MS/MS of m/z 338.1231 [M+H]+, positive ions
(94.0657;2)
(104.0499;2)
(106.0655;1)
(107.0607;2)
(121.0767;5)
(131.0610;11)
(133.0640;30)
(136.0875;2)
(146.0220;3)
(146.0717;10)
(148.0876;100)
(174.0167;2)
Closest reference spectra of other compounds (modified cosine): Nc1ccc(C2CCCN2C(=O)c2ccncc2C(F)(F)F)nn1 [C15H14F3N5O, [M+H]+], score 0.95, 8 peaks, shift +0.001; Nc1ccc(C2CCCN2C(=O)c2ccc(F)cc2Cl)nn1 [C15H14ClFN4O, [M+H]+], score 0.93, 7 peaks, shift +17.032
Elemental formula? C15H14F3N5O
State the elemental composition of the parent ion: C15H15F3N5O+
What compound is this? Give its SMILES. Nc1ccc(C2CCCN2C(=O)c2ccc(C(F)(F)F)cn2)nn1
Instrument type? Bruker timsTOF Pro 2
CE: 40 eV
CCS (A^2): 176.4
